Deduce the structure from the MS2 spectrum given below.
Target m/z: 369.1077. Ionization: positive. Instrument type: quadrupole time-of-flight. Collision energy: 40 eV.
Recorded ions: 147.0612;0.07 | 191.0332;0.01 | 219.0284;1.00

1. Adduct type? [M+H]+
2. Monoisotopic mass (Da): 368.0995
3. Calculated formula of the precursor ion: C20H18FN2O2S+
4. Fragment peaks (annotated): 219.0284 C12H8FOS+
5. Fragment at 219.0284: C12H8FOS+
6. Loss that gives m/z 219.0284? C8H10N2O
7. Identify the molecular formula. C20H17FN2O2S
8. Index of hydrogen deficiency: 13
9. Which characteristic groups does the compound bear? amide; benzene ring; pyridine; thiophene; aryl fluoride
10. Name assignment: 1-[4-(4-fluorophenyl)-5-methylthiophene-2-carbonyl]-7-methyl-1H,2H,3H-pyrido[2,3-b][1,4]oxazine
11. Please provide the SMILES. Cc1cnc2c(c1)N(C(=O)c1cc(-c3ccc(F)cc3)c(C)s1)CCO2
